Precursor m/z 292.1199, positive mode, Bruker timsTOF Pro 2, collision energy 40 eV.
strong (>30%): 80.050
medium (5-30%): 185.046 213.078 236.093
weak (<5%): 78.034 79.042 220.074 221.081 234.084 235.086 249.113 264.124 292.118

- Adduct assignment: [M+H]+
- Write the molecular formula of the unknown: C16H13N5O
- Precursor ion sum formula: C16H14N5O+
- How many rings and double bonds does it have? 13
- Report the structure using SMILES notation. CCn1c(NC(=O)c2ccncc2)nc2cc(C#N)ccc21
